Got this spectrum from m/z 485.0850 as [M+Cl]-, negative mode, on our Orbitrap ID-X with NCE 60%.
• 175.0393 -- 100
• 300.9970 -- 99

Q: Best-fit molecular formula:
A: C21H22O11
Q: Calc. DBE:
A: 11
